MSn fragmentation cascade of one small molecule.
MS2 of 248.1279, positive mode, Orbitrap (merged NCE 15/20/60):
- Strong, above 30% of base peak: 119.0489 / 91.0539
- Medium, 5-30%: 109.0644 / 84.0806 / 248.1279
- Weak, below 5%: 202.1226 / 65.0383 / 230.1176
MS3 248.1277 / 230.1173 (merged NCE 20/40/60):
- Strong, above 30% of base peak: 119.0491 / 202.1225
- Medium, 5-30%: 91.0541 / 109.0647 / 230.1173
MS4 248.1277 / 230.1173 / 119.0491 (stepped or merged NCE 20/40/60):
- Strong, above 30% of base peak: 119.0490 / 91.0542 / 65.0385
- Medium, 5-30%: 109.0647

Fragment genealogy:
C14H18NO3+, minus H2O gives C14H16NO2+, minus C6H9NO gives C8H7O+
{"adduct": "[M+H]+", "formula": "C14H17NO3", "name": "1-(4-METHYLBENZOYL)PIPERIDINE-2-CARBOXYLIC ACID", "smiles": "Cc1ccc(C(=O)N2CCCCC2C(=O)O)cc1"}
